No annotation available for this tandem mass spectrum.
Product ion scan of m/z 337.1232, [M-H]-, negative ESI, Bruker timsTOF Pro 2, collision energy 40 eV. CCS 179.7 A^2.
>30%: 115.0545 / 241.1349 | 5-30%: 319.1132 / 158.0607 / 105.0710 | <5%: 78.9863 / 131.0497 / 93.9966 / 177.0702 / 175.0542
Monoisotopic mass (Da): 338.1300
From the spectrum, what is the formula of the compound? C16H22N2O4S
In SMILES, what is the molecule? CS(=O)(=O)N1CCC(CNC(=O)C2(O)Cc3ccccc3C2)C1
Name: 2-hydroxy-N-[(1-methanesulfonylpyrrolidin-3-yl)methyl]-2,3-dihydro-1H-indene-2-carboxamide
